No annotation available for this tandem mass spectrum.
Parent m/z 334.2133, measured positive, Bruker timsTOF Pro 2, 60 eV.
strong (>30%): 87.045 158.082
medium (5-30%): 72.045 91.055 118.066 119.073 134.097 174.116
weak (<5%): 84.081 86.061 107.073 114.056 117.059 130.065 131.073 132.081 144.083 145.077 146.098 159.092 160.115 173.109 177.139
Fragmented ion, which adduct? [M+H]+
Neutral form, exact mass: 333.2052
Deduce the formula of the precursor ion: C18H28N3O3+
Precursor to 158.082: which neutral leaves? C11H16N2
Elemental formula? C18H27N3O3
RDBE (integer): 7
Q: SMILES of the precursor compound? C1CN(c2cccc(C)c2)CCN1CCNC(=O)C1COCCO1
